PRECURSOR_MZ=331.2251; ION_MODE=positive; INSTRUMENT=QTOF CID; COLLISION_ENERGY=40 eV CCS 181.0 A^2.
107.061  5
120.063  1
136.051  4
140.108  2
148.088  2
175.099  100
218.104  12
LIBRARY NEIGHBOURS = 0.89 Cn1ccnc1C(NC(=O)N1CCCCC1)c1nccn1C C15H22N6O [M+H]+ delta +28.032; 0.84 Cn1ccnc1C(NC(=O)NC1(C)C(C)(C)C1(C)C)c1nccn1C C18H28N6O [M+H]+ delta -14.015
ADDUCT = [M+H]+
FORMULA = C17H26N6O
PRECURSOR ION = C17H27N6O+
RDBE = 8
NAME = N-[bis(1-methyl-1H-imidazol-2-yl)methyl]-3,3-dimethylpiperidine-1-carboxamide
SMILES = Cn1ccnc1C(NC(=O)N1CCCC(C)(C)C1)c1nccn1C
